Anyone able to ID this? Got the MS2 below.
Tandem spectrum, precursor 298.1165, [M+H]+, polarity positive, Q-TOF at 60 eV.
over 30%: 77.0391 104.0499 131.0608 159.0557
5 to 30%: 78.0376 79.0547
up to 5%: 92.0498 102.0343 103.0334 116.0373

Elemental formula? C14H14F3N3O
Identify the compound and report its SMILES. Cc1ccn2cc(C(=O)N(CC(F)(F)F)C3CC3)nc2c1
